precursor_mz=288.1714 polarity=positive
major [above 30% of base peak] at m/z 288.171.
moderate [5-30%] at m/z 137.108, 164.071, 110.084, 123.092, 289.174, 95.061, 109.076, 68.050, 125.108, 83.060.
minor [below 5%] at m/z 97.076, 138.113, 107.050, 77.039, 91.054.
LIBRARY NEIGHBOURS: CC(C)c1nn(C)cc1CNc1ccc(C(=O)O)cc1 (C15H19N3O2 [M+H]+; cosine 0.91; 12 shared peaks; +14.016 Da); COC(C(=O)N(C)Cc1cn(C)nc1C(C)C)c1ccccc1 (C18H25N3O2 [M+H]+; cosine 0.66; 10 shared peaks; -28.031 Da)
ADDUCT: [M+H]+
NEUTRAL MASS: 287.1634
CANDIDATE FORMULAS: C11H24F3N3S (-0.6 ppm), C16H21N3O2 (+2.6 ppm), C14H26NO3P (-3.2 ppm); 14 CHNOPSFCl formulas within 10 ppm
FORMULA: C16H21N3O2
GROUPS: carboxylic acid; aniline nitrogen; benzene ring; pyrazole
SMILES: Cc1cc(C(=O)O)ccc1NCc1cn(C)nc1C(C)C
INSTRUMENT: Bruker timsTOF Pro 2
COLLISION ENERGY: stepped 20/40/60 eV
CCS: 177.9
